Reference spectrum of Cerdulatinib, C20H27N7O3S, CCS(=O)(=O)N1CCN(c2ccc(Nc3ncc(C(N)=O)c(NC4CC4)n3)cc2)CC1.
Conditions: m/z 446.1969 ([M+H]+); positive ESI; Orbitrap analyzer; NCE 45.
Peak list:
116.0619 100 C9H8+
239.0935 11 C13H11N4O+
266.1407 10 C15H16N5+
281.1280 11
294.1361 59 C16H16N5O+
308.1757 9
336.1705 18
